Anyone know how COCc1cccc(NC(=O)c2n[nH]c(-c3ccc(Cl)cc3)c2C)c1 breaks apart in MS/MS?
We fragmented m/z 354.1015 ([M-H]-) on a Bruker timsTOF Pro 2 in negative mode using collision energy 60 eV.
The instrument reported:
m/z (Th) | I(rel)
:-: | :-:
79.030 | 29
120.046 | 10
135.995 | 37
143.073 | 14
144.081 | 10
155.061 | 10
174.092 | 27
191.039 | 100
CCS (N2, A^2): 193.8
